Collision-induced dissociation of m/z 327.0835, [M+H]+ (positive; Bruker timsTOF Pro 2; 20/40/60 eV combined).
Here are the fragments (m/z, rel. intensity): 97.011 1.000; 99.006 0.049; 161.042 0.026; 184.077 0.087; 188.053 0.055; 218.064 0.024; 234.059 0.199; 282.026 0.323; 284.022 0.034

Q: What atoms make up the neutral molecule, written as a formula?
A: C14H18N2O3S2
Q: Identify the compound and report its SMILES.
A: COc1cc(NCc2cccs2)ccc1S(=O)(=O)N(C)C
